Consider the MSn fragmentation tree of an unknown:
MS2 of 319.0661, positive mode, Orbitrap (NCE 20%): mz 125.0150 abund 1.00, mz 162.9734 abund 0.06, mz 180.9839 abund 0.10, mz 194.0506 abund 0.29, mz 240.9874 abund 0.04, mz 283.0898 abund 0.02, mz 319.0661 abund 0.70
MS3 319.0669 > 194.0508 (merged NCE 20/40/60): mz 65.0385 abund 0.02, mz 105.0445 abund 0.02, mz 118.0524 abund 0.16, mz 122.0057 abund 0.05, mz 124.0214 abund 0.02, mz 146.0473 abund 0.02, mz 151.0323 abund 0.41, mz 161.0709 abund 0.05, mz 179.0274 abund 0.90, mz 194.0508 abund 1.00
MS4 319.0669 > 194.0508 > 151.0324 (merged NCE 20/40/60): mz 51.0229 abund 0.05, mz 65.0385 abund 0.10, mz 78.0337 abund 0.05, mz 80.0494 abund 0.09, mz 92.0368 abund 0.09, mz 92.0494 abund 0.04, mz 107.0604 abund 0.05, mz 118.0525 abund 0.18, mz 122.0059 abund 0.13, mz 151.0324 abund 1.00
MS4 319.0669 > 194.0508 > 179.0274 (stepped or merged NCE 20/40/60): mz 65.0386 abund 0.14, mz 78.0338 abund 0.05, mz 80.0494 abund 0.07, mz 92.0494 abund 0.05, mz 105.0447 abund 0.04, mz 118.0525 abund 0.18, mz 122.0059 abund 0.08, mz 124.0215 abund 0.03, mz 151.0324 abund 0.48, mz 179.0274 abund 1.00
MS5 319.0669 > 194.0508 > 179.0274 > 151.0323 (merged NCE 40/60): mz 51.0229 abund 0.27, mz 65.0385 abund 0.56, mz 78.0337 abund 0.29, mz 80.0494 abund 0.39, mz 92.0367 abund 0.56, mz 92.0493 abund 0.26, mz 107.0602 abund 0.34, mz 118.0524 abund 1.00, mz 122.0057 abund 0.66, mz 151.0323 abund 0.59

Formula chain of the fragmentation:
C16H16ClN2OS+ -(C7H6Cl)-> C9H10N2OS+ -(C2H3O)-> C7H7N2S+
C16H16ClN2OS+ -(C7H6Cl)-> C9H10N2OS+ -(CH3)-> C8H7N2OS+ -(CO)-> C7H7N2S+
1. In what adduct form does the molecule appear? [M+H]+
2. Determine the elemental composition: C16H15ClN2OS
3. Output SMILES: COc1ccc2c(c1)nc(SCc1ccc(Cl)cc1)n2C
